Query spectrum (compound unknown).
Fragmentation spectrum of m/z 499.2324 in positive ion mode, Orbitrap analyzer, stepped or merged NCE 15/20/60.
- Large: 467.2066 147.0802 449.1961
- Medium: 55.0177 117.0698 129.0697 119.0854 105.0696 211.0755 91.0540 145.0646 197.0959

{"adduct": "[M+H]+", "formula": "C28H34O8", "np_class": "Terpenoids / Triterpenoids", "smiles": "COC(=O)CC1C2(C)C3=C(C)C(c4ccoc4)CC3OC2C(O)C2C(C)(C(=O)OC)C=CC(=O)C21C", "name": "Deacetylnimbin", "main_genus": "Azadirachta"}
